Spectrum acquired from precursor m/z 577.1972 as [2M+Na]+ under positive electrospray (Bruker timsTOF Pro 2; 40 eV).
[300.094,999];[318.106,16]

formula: C11H14F3N3O2
precursor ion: C22H28F6N6NaO4+
